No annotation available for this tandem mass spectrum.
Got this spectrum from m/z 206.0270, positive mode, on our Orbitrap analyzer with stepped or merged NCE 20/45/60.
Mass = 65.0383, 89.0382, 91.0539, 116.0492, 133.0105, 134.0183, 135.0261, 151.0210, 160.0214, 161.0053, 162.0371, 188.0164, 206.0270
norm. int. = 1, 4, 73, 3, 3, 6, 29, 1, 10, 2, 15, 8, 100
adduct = [M+H]+
formula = C10H7NO2S
smiles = O=C(O)c1cccc(-c2cscn2)c1
name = 3-(1,3-thiazol-4-yl)benzoic acid
